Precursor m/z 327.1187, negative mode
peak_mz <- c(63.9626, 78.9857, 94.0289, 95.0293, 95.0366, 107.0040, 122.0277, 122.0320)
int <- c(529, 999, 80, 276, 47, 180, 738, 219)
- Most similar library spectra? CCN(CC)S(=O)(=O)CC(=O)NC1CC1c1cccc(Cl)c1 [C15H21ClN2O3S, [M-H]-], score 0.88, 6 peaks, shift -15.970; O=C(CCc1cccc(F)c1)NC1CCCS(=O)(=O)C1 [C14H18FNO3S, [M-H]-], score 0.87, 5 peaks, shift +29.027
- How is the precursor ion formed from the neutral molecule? [M-H]-
- Empirical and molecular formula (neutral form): C15H21FN2O3S
- Single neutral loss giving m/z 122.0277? C12H12FNO
- What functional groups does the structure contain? amide; sulfonamide; benzene ring; aryl fluoride
- What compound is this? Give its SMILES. CCN(CC)S(=O)(=O)CC(=O)NC1CC1c1ccccc1F
- Instrument: Bruker timsTOF Pro 2
- Collision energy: 60 eV
- CCS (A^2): 177.0
